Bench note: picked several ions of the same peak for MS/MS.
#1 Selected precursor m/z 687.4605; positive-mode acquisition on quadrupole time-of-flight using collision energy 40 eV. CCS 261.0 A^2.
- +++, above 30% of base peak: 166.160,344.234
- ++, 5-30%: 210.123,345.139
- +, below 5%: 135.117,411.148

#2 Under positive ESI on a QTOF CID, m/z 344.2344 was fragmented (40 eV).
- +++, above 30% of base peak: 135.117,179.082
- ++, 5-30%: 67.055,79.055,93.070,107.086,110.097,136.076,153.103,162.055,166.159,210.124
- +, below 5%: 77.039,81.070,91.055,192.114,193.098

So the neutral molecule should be 343.2266 from 687.4605 as [2M+H]+, 343.2271 from 344.2344 as [M+H]+.
{"formula": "C20H29N3O2", "fragments": "from the [M+H]+ precursor, 179.082 C9H11N2O2+; 166.159 C11H20N+; 162.055 C9H8NO2+; 135.117 C10H15+; 93.070 C7H9+", "smiles": "O=C(c1[nH]c(C)c(C(N)=O)c1CC)N(C)C1C2CC3CC(C2)CC1C3"}
